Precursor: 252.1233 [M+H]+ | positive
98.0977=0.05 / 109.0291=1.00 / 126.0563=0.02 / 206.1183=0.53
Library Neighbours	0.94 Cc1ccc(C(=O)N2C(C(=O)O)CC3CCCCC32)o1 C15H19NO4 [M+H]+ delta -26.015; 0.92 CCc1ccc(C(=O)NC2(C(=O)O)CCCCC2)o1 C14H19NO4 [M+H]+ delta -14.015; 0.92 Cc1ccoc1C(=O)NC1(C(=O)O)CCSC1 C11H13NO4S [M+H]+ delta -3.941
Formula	C13H17NO4
Precursor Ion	C13H18NO4+
Smiles	Cc1ccc(C(=O)NC2(C(=O)O)CCCCC2)o1
Name	1-(5-methylfuran-2-amido)cyclohexane-1-carboxylic acid
Instrument	Bruker timsTOF Pro 2
Collision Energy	stepped 20/40/60 eV
Ccs	152.9
